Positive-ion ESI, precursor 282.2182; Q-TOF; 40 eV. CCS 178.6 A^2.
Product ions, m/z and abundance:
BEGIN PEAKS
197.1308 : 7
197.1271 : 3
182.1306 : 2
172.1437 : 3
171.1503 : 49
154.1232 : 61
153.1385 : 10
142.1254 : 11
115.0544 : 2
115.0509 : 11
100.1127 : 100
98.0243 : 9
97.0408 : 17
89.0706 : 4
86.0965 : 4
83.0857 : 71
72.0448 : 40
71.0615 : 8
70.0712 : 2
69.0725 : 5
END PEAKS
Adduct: [M+H]+
Formula: C15H27N3O2
Rdbe: 4
Smiles: O=C(CCNC(=O)NC1CCCC1)NC1CCCCC1
